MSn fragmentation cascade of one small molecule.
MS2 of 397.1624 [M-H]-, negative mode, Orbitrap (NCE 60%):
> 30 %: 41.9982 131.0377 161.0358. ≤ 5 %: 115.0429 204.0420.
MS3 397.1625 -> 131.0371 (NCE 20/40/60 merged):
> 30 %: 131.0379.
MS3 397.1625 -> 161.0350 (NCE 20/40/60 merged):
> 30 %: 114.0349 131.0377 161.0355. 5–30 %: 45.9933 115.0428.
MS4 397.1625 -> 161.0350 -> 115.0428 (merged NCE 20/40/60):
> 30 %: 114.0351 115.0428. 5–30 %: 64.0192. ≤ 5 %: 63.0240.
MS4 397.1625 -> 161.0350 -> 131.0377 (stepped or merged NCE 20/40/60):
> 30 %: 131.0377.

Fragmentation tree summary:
C19H21N6O4- -(C11H16N4O2)-> C8H5N2O2- -(NO2)-> C8H5N-
C19H21N6O4- -(C11H16N4O2)-> C8H5N2O2- -(NO)-> C8H5NO-
formula	C19H22N6O4
smiles	Cc1[nH]ncc1CCCNC(=O)CCNC(=O)c1cc2cccc([N+](=O)[O-])c2[nH]1
